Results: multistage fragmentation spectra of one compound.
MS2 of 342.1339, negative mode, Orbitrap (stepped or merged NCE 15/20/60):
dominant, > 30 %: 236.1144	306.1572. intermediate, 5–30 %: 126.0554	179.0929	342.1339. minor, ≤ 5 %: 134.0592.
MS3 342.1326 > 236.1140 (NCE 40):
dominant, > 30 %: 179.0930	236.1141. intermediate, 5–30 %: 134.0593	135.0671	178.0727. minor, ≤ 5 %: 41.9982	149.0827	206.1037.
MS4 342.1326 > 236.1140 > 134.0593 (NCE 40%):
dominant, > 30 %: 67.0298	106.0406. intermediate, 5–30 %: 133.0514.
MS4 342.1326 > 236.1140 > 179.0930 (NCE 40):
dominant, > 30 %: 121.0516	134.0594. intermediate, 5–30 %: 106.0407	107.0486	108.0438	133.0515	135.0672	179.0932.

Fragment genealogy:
C14H21ClN5O3- -(C4H7ClO)-> C10H14N5O2- -(C4H8NO2)-> C6H6N4-
C14H21ClN5O3- -(C4H7ClO)-> C10H14N5O2- -(C2H3NO)-> C8H11N4O-
Question: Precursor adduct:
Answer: [M+Cl]-
Question: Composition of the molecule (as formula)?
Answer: C14H21N5O3
Question: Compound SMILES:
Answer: CCCC(=O)NCC(=O)Nc1cnc(N2CCOCC2)nc1
